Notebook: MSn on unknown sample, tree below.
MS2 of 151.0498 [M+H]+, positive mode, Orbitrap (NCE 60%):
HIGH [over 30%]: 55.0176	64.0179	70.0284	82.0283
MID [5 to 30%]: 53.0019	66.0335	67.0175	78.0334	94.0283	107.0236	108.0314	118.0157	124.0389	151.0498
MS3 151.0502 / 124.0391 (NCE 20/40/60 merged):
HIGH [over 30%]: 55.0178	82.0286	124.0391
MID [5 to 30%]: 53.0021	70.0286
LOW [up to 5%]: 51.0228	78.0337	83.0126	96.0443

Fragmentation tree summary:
C7H7N2O2+, minus CHN gives C6H6NO2+
Formula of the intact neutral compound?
C7H6N2O2
Classify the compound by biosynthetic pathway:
Alkaloids > Nicotinic acid alkaloids
2D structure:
COc1cc[nH]c(=O)c1C#N
What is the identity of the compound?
3-Pyridinecarbonitrile, 1,2-dihydro-4-methoxy-2-oxo-
